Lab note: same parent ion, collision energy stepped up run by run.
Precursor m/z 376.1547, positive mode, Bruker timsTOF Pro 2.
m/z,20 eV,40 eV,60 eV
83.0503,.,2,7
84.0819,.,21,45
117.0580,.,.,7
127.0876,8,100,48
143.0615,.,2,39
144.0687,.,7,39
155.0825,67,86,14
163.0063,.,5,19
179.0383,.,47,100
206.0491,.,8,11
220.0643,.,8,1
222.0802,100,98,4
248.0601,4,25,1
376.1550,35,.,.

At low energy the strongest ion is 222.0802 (C11H13ClN3+), but at high energy 179.0383 (C9H8ClN2+) outgrows it.
1. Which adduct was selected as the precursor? [M+H]+
2. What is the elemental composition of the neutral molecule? C18H22ClN5O2
3. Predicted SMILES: c1(N2CCN(C(=O)NC3C(=O)NCCC3C)CC2)ccc(C#N)cc1Cl
